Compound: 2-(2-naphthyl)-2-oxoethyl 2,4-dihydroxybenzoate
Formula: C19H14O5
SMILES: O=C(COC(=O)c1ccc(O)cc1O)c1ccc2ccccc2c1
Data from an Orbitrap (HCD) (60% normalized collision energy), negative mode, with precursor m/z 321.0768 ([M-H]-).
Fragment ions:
(41.003,3) (65.003,2) (91.018,100) (135.008,29) (153.019,11)
